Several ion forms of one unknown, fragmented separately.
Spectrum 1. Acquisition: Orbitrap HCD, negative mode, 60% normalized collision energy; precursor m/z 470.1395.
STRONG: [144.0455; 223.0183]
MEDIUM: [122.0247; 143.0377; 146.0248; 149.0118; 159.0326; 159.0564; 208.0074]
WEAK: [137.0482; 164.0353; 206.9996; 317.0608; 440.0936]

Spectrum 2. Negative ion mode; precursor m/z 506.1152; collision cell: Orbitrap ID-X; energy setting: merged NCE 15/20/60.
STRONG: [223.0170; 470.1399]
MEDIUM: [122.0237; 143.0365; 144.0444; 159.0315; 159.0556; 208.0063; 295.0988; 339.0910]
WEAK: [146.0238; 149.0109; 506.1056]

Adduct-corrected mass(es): 471.1468 from 470.1395 as [M-H]-; 471.1458 from 506.1152 as [M+Cl]-.
Formula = C23H25N3O6S
Fragments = from the [M+Cl]- precursor, 470.1399 C23H24N3O6S-
Smiles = COc1ccc(NC(=O)C2CCN(S(=O)(=O)c3ccc4[nH]c(=O)ccc4c3)CC2)c(OC)c1
